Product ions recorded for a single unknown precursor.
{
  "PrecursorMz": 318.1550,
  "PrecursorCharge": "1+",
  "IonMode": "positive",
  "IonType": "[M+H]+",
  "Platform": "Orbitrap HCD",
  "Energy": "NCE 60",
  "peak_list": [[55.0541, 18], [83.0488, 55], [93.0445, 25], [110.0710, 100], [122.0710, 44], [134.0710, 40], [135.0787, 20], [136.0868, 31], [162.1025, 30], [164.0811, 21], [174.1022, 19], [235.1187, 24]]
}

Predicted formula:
C15H19N5O3
Tentative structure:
Cc1nccc(NC2COCCC2NC(=O)c2cc(C)on2)n1
What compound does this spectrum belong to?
5-methyl-N-[(3S,4S)-3-[(2-methylpyrimidin-4-yl)amino]oxan-4-yl]-1,2-oxazole-3-carboxamide
